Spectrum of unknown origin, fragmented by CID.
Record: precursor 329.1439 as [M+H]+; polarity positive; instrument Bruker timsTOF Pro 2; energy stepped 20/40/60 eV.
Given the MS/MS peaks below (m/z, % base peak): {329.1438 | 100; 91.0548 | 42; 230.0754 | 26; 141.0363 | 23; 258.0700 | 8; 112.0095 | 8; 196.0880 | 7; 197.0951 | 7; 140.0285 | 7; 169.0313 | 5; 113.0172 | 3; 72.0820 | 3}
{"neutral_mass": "328.1358", "precursor_ion": "C17H21N4OS+", "fragments": "258.0700 C13H12N3OS+; 230.0754 C12H12N3S+; 91.0548 C7H7+", "neutral_losses": "C4H9N (pyrrolidine) to 258.0700", "diagnostic_ions": "91.0548 = benzyl/tropylium", "formula": "C17H20N4OS", "rdbe": "10", "groups": "amide, aniline nitrogen, thioether, benzene ring, pyrrolidine", "smiles": "O=C(CNc1cncc(SCc2ccccc2)n1)N1CCCC1"}
